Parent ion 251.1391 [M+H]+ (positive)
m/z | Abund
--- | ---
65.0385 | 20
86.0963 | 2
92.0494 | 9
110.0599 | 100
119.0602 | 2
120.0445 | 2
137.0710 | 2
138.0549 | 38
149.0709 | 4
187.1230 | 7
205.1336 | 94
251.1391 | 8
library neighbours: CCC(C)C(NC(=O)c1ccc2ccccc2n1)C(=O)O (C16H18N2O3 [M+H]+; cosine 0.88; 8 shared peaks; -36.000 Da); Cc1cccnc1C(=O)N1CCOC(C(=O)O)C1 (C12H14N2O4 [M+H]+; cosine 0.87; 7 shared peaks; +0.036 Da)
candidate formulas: C13H18N2O3 (+0.3 ppm), C11H20F2N2S (+1.2 ppm), C8H19ClN6O (+3.7 ppm), C10H19FN2O4 (-4.2 ppm), C7H19N6O2P (+4.4 ppm)
formula: C13H18N2O3
precursor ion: C13H19N2O3+
fragments: 205.1336 C12H17N2O+; 138.0549 C7H8NO2+; 110.0599 C6H8NO+
neutral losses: CH2O2 (formic acid (or H2O + CO)) to 205.1336
smiles: Cc1cccnc1C(=O)NC(CC(C)C)C(=O)O
instrument: Orbitrap ID-X, MSn scans merged into one pseudo-MS2
collision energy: merged NCE 20/30/40/60
